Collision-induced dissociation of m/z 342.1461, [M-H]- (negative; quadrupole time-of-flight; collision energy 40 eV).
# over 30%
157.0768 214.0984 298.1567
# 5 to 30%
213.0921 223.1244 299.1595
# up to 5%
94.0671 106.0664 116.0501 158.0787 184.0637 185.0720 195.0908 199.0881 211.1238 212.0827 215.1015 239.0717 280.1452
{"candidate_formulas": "C18H21N3O4 (+0.5 ppm), C12H26ClN3O6 (+6.9 ppm), C13H27F2N3OS2 (-8.7 ppm); 51 CHNOPSFCl formulas within 10 ppm", "formula": "C18H21N3O4", "smiles": "c1(C(=O)N(CC(=O)O)C2CCOCC2)cc(-c2ccc(C)cc2)n[nH]1"}
